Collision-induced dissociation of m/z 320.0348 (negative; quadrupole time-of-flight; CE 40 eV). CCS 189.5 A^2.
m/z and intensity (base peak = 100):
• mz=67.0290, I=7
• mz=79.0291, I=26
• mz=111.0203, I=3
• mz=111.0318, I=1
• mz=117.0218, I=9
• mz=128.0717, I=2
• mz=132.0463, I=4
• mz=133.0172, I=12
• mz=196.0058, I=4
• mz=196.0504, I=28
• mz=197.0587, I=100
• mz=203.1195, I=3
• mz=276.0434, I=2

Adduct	[M-H]-
Fragments	196.0504 C11H6N3O-, 133.0172 C7H3NO2-, 79.0291 C4H3N2-
Formula	C13H11N3O5S
Rdbe	10
Groups	carboxylic acid, amide, benzene ring, pyrimidine
Smiles	CS(=O)(=O)c1cc(NC(=O)c2cncnc2)cc(C(=O)O)c1
